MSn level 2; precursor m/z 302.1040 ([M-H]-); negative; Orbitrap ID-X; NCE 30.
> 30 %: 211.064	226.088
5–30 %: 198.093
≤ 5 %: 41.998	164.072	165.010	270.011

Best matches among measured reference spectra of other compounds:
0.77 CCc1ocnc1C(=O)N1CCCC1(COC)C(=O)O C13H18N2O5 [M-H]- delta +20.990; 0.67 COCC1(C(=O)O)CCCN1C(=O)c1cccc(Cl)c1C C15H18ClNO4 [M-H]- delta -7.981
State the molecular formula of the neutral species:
C16H17NO5
Any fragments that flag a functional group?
41.998 = cyanate
Total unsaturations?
9
Which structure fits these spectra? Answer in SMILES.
COc1ccc(C)cc1C(=O)NCc1cc(C(=O)O)c(C)o1
